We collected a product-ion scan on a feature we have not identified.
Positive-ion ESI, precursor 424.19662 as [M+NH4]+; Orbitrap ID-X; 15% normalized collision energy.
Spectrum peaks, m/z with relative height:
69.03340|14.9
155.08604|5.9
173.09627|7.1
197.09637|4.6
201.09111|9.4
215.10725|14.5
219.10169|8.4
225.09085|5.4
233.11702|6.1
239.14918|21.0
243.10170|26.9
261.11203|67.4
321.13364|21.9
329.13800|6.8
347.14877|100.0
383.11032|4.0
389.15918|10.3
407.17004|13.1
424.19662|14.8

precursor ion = C21H30NO8+
formula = C21H26O8
class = Prenol lipids / Terpene lactones
groups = ester, lactone, ketone, alcohol
smiles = C=C(C)C(=O)OC1C2C(=C)C(=O)OC2CC(C)C=CC(=O)C(C)(O)C1OC(C)=O
reported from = Calea urticifolia, Calea ternifolia
